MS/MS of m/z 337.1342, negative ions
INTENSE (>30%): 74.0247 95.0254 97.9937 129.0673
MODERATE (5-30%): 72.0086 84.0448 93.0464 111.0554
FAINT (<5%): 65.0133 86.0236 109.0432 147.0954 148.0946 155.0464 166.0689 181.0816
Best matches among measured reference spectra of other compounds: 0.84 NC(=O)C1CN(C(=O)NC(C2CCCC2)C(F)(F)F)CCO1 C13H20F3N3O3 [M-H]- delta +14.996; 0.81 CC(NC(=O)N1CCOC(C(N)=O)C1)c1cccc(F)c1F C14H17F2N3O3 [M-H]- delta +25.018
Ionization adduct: [M-H]-
What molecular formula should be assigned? C15H22N4O3S
Name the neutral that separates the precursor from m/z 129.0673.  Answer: C10H12N2OS
Groups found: amide; urea; morpholine; thiazole
Which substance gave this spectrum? N4-(5-cyclohexyl-1,3-thiazol-2-yl)morpholine-2,4-dicarboxamide
Give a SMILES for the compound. NC(=O)C1CN(C(=O)Nc2ncc(C3CCCCC3)s2)CCO1
Which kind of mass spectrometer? Bruker timsTOF Pro 2
CE: 60 eV
Collision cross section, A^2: 187.6
